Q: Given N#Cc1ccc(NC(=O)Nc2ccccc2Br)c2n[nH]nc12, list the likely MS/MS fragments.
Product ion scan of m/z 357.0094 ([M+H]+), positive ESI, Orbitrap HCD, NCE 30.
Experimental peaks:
strong (>30%): 171.976
medium (5-30%): 93.057 186.041
